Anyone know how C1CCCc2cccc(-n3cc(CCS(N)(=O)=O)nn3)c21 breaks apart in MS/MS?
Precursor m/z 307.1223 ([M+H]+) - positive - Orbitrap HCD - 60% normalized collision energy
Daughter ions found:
TALL (above 30% of base peak): 156.081
MEDIUM (5-30%): 91.054 [C7H7+]	128.062	129.070 [C10H9+]	130.065	141.070	143.073	154.065	155.073	168.081	169.088	170.097	180.081	181.089	182.097	196.112
